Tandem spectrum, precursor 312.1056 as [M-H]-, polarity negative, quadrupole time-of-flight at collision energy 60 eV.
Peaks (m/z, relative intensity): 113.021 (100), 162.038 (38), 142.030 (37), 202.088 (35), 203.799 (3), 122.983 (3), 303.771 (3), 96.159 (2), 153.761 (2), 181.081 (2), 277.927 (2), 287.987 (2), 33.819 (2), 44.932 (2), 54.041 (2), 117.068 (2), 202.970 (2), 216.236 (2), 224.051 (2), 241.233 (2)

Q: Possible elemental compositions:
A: C15H17F2NO4 (+1.0 ppm), C12H22Cl2FN3O (+1.5 ppm), C12H24ClNO4S (+4.5 ppm), C10H17F6NO3 (+5.2 ppm), C12H17FN5O2P (+7.9 ppm); 41 CHNOPSFCl formulas within 10 ppm
Q: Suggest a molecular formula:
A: C15H17F2NO4
Q: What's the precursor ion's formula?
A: C15H16F2NO4-
Q: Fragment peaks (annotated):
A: 113.021 C6H3F2-
Q: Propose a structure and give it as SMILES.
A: O=C(O)CC1COCCN1C(=O)CCc1cccc(F)c1F
Q: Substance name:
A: 2-{4-[3-(2,3-difluorophenyl)propanoyl]morpholin-3-yl}acetic acid
